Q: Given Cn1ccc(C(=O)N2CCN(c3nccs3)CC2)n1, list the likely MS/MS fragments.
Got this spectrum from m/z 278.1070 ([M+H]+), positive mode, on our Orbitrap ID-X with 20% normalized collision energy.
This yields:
[
109.040 ... 44
127.050 ... 48
152.082 ... 14
168.059 ... 3
278.107 ... 100
]
